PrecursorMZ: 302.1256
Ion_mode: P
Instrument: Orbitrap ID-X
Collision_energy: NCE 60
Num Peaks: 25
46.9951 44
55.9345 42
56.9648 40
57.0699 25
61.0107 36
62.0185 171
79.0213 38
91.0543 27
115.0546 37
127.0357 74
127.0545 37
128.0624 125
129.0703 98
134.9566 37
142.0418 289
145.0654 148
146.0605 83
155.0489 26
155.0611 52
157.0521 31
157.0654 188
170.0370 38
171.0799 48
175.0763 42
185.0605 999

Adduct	[M+H]+
Neutral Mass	301.1175
Precursor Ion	C14H16N5O3+
Diagnostic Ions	91.0543 = benzyl/tropylium
Formula	C14H15N5O3
Smiles	COC(=O)C1=C(C)Nc2nnnn2C1c1cccc(OC)c1
Name	methyl 7-(3-methoxyphenyl)-5-methyl-4,7-dihydrotetrazolo[1,5-a]pyrimidine-6-carboxylate
